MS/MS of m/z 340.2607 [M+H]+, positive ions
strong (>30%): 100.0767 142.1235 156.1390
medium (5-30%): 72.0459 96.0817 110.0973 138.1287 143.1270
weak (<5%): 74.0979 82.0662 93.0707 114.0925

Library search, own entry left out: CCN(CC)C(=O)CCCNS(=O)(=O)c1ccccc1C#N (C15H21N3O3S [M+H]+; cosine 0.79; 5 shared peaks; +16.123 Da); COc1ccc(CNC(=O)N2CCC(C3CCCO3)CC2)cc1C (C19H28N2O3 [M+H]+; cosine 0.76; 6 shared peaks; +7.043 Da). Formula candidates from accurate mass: C11H33N9OS (+1.6 ppm), C18H33N3O3 (+3.6 ppm), C23H33NO (-8.2 ppm); 13 CHNOPSFCl formulas within 10 ppm. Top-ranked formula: C18H33N3O3. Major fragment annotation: 156.1390 C9H18NO+, 142.1235 C8H16NO+, 100.0767 C5H10NO+, 96.0817 C6H10N+, 72.0459 C3H6NO+. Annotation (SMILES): CCN(CC)C(=O)CCCNC(=O)N1CCCC2(CCCCO2)C1. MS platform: Bruker timsTOF Pro 2. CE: 60 eV. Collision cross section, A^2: 185.8.
